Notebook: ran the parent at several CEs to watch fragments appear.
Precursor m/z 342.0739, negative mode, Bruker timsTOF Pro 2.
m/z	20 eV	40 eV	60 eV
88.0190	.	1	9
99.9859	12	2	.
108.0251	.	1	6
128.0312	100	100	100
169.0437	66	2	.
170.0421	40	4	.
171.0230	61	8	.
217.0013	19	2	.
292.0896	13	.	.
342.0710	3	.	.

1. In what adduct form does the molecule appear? [M-H]-
2. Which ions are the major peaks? 217.0013 C8H5F2NO2S-, 171.0230 C6H7N2O2S-, 170.0421 C8H6F2NO-, 169.0437 C7H9N2OS-, 128.0312 C6H4F2N-, 99.9859 C3H2NOS-
3. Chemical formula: C14H15F2N3O3S
4. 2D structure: CC(C)c1noc(CS(=O)CC(=O)Nc2ccc(F)c(F)c2)n1
